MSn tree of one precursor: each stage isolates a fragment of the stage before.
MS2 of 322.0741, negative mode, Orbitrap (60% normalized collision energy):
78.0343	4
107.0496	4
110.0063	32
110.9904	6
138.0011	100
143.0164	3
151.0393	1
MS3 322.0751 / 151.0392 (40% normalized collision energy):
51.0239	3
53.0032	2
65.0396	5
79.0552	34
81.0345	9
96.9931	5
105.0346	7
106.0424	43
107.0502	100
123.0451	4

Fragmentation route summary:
C15H16NO5S-, minus C7H9NO2S gives C8H7O3-
1. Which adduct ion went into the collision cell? [M-H]-
2. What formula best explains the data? C15H17NO5S
3. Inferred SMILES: c1(C)cc(C(=O)OC)c(NC(=O)C2CC=CCC2C(=O)O)s1
